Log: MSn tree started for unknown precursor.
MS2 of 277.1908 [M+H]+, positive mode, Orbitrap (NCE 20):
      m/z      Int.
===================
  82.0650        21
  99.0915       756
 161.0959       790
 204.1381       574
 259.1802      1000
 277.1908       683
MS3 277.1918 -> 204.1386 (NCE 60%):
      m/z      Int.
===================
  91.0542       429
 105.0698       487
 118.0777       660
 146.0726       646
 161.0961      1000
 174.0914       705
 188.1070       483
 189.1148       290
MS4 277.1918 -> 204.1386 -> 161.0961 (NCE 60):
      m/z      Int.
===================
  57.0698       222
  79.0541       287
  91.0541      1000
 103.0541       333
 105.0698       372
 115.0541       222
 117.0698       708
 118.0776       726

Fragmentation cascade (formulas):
C16H25N2O2+ -(C3H7NO)-> C13H18NO+ -(C2H5N)-> C11H13O+
{"formula": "C16H24N2O2", "smiles": "CC(C)(C)c1ccc(C(=O)N2CCNCC(O)C2)cc1"}
